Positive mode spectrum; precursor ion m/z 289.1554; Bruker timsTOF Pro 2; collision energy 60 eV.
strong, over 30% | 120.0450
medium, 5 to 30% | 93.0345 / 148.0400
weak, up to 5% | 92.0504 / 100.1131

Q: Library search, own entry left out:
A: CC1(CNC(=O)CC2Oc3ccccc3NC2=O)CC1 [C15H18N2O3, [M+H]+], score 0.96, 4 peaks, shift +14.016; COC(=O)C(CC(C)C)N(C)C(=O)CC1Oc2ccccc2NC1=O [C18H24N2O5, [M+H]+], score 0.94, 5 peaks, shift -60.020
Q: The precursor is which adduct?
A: [M+H]+
Q: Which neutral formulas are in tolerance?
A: C7H22FN6O3P (+2.2 ppm), C16H20N2O3 (+2.5 ppm), C14H22F2N2S (+3.3 ppm); 20 CHNOPSFCl formulas within 10 ppm
Q: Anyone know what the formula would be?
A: C16H20N2O3
Q: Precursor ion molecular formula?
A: C16H21N2O3+
Q: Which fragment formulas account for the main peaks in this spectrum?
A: 148.0400 C8H6NO2+, 120.0450 C7H6NO+, 93.0345 C6H5O+
Q: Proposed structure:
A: C1CCCCN(C(=O)CC2Oc3ccccc3NC2=O)C1
Q: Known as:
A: 2-[2-(azepan-1-yl)-2-oxoethyl]-3,4-dihydro-2H-1,4-benzoxazin-3-one
